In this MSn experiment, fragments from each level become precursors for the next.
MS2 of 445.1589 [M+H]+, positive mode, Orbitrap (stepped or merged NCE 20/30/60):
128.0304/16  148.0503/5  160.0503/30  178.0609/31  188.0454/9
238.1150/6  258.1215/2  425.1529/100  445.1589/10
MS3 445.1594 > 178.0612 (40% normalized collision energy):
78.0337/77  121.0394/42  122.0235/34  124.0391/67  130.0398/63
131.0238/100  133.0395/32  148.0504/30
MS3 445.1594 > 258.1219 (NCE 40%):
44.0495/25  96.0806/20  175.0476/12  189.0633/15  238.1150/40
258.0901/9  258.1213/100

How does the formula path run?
C21H20F3N6O2+ -(C9H5N3O2)-> C12H15F3N3+
- Candidate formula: C21H19F3N6O2
- Molecular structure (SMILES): O=C(Cn1cnc2ncccc2c1=O)N1CC2CN(c3ccc(C(F)(F)F)cn3)CC2C1
